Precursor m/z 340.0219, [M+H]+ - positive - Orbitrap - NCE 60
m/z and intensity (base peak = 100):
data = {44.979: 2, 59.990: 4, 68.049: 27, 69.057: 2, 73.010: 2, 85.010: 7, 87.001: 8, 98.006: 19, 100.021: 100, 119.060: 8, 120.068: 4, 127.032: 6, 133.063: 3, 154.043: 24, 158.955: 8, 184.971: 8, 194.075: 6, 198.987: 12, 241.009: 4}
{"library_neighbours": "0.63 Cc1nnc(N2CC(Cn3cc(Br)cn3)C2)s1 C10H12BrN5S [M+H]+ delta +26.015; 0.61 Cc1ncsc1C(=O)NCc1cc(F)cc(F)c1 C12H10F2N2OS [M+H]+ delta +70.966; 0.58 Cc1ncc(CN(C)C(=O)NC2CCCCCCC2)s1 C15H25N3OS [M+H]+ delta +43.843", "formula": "C12H14BrN5S", "precursor_ion": "C12H15BrN5S+", "fragments": "198.987 C7H8BrN2+; 154.043 C6H8N3S+; 68.049 C4H6N+", "smiles": "Brc1cnn(CC2CN(c3nc(C4CC4)ns3)C2)c1", "name": "5-{3-[(4-bromo-1H-pyrazol-1-yl)methyl]azetidin-1-yl}-3-cyclopropyl-1,2,4-thiadiazole"}
